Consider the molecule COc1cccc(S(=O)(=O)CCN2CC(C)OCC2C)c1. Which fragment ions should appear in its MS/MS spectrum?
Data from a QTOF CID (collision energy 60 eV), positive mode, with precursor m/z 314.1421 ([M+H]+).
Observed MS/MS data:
mass/charge  rel. int. %  label
128.1073  100  C7H14NO+
110.0967  27  C7H12N+
108.0571  18  C7H8O+
100.0758  21  C5H10NO+
92.0256  29  C6H4O+
84.0810  35  C5H10N+
77.0385  38  C6H5+
70.0652  65  C4H8N+
CCS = 170.5
